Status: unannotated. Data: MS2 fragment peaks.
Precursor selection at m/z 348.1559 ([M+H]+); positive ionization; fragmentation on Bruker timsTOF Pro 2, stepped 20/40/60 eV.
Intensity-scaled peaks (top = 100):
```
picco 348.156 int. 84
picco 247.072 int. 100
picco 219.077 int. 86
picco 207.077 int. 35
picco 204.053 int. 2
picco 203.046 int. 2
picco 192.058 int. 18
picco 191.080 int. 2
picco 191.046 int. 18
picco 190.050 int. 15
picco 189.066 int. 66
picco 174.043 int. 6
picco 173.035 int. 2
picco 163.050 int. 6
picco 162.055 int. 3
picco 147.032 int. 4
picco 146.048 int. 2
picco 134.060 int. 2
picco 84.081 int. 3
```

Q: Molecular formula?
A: C17H21N3O5
Q: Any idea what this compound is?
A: 2-(6,7-dimethoxy-4-oxo-3,4-dihydroquinazolin-3-yl)-N-[(oxolan-2-yl)methyl]acetamide
Q: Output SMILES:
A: c1(OC)cc2c(=O)n(CC(=O)NCC3CCCO3)cnc2cc1OC
